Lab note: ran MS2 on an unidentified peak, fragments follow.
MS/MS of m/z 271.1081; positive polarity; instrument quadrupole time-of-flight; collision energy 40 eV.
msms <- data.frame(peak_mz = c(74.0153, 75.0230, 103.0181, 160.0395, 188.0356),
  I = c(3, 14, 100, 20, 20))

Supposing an [M+H]+ ion, M works out to 271.1081 - 1.0073 = 270.1008 Da.
Candidate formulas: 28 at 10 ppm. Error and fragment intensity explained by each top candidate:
C8H14N8OS -1.1 ppm, 100%
C15H14N2O3 +1.4 ppm, 100%
C10H15ClN6O +4.6 ppm, 100%
C9H15N6O2P +5.2 ppm, 88%
Tied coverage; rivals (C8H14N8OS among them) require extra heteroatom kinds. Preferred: C15H14N2O3, +1.4 ppm, RDBE 10.
Annotated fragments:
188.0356 C10H6NO3+, loss of C5H9N
160.0395 C9H6NO2+, loss of C6H9NO
103.0181 C7H3O+, loss of C8H12N2O2
75.0230 C6H3+, loss of C9H12N2O3
The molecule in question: 5-{5-azaspiro[2.3]hexane-5-carbonyl}-2-methyl-2,3-dihydro-1H-isoindole-1,3-dione (C15H14N2O3), SMILES CN1C(=O)c2ccc(C(=O)N3CC4(CC4)C3)cc2C1=O.
